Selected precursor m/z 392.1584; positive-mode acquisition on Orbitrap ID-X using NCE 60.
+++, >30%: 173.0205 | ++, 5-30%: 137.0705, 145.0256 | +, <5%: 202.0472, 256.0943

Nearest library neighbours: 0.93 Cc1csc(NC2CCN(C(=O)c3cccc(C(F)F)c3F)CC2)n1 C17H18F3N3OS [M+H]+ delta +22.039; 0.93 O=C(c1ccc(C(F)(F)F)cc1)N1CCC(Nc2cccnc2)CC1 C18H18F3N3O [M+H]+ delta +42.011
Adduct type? [M+H]+
Which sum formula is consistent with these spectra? C20H20F3N3O2
Peak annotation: 173.0205 C8H4F3O+, 145.0256 C7H4F3+, 137.0705 C7H9N2O+
Which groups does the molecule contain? amide, benzene ring, piperidine, trifluoromethyl
Structure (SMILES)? c1(C(=O)N2CCC(n3nc(C4CC4)ccc3=O)CC2)cccc(C(F)(F)F)c1
